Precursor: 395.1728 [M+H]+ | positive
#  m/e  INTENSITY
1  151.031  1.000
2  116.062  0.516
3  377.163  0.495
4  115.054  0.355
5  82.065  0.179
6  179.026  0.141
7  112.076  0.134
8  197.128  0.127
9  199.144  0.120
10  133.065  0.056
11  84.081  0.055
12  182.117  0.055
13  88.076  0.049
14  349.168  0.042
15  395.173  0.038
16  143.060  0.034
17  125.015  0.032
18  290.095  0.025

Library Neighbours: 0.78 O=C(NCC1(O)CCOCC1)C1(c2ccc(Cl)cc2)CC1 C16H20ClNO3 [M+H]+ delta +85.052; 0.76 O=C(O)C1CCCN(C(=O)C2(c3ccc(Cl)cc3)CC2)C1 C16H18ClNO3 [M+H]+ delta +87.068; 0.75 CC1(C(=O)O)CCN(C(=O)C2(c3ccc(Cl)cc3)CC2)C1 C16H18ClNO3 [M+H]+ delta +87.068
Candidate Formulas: C22H18N8 (+0.2 ppm), C11H23FN10O3S (-1.0 ppm), C20H27ClN2O4 (-1.0 ppm), C17H28ClFN2O5 (-3.9 ppm), C13H24ClF5N6 (-4.0 ppm); 55 CHNOPSFCl formulas within 5 ppm
Formula: C20H27ClN2O4
Fragments: 377.163 C20H26ClN2O3+; 197.128 C10H17N2O2+; 179.026 C10H8ClO+; 151.031 C9H8Cl+; 116.062 C9H8+; 115.054 C9H7+; 112.076 C6H10NO+; 82.065 C5H8N+
Neutral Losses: H2O (water) to 377.163
Diagnostic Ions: 84.081 = tetrahydropyridinium (piperidine type)
Groups: amide, alcohol, benzene ring, piperidine, morpholine, aryl chloride
Smiles: CCC(O)(C(=O)N1CCC(C(=O)N2CCOCC2)CC1)c1cccc(Cl)c1
Instrument: Orbitrap ID-X, MSn scans merged into one pseudo-MS2
Collision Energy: NCE 15/20/40/60 merged
